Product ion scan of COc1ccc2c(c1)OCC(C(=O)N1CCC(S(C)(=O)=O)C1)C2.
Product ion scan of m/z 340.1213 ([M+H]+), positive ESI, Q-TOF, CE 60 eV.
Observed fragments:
(70.065 0.18)
(77.038 0.37)
(79.054 0.35)
(91.054 0.13)
(103.054 0.64)
(105.070 0.59)
(107.049 0.13)
(109.065 0.30)
(120.057 0.19)
(131.050 0.08)
(135.081 0.62)
(137.060 1.00)
(148.052 0.07)
(150.059 0.26)
(161.061 0.06)
(163.076 0.34)
